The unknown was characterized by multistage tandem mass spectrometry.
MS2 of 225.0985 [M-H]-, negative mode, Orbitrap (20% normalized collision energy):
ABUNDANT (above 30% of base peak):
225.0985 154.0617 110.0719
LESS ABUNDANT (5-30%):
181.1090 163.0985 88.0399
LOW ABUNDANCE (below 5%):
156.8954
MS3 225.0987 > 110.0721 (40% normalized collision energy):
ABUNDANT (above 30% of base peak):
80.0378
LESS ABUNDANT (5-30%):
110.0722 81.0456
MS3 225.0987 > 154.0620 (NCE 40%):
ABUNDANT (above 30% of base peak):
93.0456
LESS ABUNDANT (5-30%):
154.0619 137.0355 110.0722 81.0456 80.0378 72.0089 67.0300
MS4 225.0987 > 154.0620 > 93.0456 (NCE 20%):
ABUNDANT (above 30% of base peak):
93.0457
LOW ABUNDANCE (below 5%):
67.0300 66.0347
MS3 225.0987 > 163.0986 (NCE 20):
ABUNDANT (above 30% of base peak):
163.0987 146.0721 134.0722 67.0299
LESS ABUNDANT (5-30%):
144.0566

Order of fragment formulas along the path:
C9H13N4O3- -(C4H5NO3)-> C5H8N3-
C9H13N4O3- -(C3H5NO)-> C6H8N3O2- -(CH3NO2)-> C5H5N2-
C9H13N4O3- -(CH2O3)-> C8H11N4-
- Chemical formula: C9H14N4O3
- Name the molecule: L-Carnosine
- Give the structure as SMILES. NCCC(=O)NC(Cc1cnc[nH]1)C(=O)O
- What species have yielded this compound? Homo sapiens
